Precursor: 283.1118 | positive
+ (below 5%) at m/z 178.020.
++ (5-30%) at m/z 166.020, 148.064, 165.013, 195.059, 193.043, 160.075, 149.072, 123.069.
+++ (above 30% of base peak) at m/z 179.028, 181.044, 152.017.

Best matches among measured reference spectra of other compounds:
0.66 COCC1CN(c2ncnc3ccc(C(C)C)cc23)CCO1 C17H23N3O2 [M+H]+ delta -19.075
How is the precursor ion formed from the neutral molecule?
[M+H]+
Write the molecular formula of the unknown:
C13H18N2O3S
Structure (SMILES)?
COCC(CSc1nc2ccc(OC)cc2[nH]1)OC
Instrument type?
Bruker timsTOF Pro 2
Collision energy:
40 eV
Collision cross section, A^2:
163.1
